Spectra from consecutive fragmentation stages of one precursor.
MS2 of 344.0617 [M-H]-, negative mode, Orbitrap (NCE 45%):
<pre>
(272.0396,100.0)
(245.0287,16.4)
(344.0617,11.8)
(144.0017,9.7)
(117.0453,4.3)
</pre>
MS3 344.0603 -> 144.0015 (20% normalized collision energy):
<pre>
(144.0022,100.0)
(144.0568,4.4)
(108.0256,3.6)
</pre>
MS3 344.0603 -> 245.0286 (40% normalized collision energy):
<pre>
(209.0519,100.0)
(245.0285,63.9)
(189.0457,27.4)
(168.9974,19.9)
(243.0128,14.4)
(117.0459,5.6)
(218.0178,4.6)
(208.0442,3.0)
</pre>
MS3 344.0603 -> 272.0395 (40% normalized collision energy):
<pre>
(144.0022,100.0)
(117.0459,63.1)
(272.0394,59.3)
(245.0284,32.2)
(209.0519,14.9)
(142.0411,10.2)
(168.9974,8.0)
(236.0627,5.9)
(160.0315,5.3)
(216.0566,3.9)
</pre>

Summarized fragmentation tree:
C17H12ClFN3O2- -(C11H8N2O2)-> C6H4ClFN-
C17H12ClFN3O2- -(C3H4O2)-> C14H8ClFN3-
Which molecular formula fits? C17H13ClFN3O2
Canonical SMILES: CCOC(=O)c1nc(Nc2ccc(F)c(Cl)c2)c2ccccc2n1
